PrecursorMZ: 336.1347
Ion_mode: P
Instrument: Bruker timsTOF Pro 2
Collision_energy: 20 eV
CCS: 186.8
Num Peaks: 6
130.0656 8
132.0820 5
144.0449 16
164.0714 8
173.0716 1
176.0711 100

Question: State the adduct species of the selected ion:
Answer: [M+H]+
Question: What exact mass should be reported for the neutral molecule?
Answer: 335.1270
Question: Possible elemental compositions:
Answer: C13H22ClF4NO2 (-0.3 ppm), C19H17N3O3 (+1.3 ppm), C13H18N7O2P (+4.4 ppm), C14H26ClN3S2 (+5.2 ppm); 60 CHNOPSFCl formulas within 10 ppm
Question: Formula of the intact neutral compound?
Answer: C19H17N3O3
Question: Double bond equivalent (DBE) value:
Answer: 13
Question: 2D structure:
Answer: O=C(NCc1ccc(N2CCOC2=O)cc1)c1cc2ccccc2[nH]1
